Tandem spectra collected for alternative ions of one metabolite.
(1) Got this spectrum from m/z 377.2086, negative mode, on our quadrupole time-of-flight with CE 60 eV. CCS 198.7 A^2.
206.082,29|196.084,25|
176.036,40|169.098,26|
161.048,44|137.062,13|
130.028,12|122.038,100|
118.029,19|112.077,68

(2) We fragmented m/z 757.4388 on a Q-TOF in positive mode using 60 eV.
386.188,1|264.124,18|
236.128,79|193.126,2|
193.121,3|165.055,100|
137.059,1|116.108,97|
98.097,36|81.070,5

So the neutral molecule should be 378.2159 from 377.2086 as [M-H]-; 378.2158 from 757.4388 as [2M+H]+.
Predicted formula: C20H30N2O5
Major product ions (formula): from the [2M+H]+ precursor, 264.124 C14H18NO4+, 236.128 C13H18NO3+, 165.055 C9H9O3+, 116.108 C6H14NO+, 98.097 C6H12N+
Suggested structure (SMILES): C1CCCC(NC(=O)C(NC(=O)c2cc(OC)cc(OC)c2)C(C)C)C1O
